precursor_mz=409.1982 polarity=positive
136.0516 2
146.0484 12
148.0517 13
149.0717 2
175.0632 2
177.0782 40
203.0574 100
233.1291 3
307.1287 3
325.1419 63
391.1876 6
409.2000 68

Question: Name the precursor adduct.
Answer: [M+H]+
Question: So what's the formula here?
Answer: C21H24N6O3
Question: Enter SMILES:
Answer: Cc1ccc(NC(=O)C(C)(C)C)cc1NC(=O)c1cnn(-c2ccc(=O)[nH]n2)c1C
Question: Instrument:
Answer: Bruker timsTOF Pro 2
Question: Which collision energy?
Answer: 20/40/60 eV combined
Question: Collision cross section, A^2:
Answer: 207.3
